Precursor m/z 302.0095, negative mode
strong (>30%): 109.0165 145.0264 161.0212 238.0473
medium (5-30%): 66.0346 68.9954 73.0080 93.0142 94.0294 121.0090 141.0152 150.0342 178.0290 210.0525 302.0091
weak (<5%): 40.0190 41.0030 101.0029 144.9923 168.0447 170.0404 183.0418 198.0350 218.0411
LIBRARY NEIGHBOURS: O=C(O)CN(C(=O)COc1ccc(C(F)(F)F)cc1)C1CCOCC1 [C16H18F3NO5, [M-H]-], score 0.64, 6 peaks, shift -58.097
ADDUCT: [M-H]-
FORMULA: C12H8F3NO3S
SMILES: O=S(=O)(c1cccc(C(F)(F)F)c1)c1ccc(O)cn1
INSTRUMENT: Orbitrap ID-X, MSn scans merged into one pseudo-MS2
COLLISION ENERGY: NCE 20/40/45/60 merged
